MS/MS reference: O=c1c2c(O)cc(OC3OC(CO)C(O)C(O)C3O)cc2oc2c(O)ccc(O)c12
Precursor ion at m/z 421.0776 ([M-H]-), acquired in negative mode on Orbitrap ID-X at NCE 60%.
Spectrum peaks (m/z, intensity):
(149.9957, 6) | (171.0449, 2) | (187.0396, 8) | (215.0344, 35) | (217.0135, 2) | (227.0343, 2) | (230.0212, 8) | (258.0159, 14) | (259.0235, 100)
